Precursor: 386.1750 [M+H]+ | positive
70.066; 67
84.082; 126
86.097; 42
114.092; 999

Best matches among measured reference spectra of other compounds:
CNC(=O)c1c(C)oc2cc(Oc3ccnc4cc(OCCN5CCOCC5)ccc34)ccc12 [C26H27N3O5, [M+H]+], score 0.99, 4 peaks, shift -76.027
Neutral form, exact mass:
385.1669
Candidate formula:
C20H24ClN5O
So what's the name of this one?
2-(4-chlorophenyl)-3,5-dimethyl-N-[2-(morpholin-4-yl)ethyl]pyrazolo[1,5-a]pyrimidin-7-amine
Structure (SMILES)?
Cc1cc(NCCN2CCOCC2)n2nc(-c3ccc(Cl)cc3)c(C)c2n1
MS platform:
Bruker timsTOF Pro 2
Energy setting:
60 eV
Collision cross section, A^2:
197.1
